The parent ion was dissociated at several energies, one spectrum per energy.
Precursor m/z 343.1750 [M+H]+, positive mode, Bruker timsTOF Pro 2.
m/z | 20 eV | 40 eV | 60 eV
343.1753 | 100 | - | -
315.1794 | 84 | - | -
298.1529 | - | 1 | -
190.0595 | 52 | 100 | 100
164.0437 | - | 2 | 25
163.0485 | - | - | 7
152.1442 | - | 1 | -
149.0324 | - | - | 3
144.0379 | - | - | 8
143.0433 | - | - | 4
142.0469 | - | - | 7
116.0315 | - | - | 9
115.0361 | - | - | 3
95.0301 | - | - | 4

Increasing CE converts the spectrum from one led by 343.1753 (C16H22F3N4O+) to one led by 190.0595 (C7H7F3N3+).
Which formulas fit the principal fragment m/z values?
315.1794 C15H22F3N4+; 190.0595 C7H7F3N3+; 164.0437 C5H5F3N3+
Which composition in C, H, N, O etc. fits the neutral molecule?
C16H21F3N4O
Structure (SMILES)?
O=C1NCCN(c2ccc(C(F)(F)F)nn2)C1CC1CCCCC1
